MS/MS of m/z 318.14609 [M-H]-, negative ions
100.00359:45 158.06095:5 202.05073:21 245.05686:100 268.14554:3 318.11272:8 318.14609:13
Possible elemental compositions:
C16H21N3O4 (+0.5 ppm), C16H27ClFNS (-1.0 ppm), C11H22ClN7O2 (+3.2 ppm), C9H18F5N7 (-3.2 ppm), C11H21F4N3O3 (+4.6 ppm); 17 CHNOPSFCl formulas within 5 ppm
Best-fit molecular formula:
C16H21N3O4
Q: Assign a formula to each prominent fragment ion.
268.14554 C16H18N3O-, 245.05686 C12H9N2O4-, 202.05073 C11H8NO3-, 158.06095 C10H8NO-, 100.00359 C3H2NO3-
Annotated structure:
OC(=O)C(Cc1c[nH]c2ccc(O)cc12)NC(=O)N(C)C(C)C
Which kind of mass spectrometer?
Orbitrap ID-X
Which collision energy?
20% (normalized)
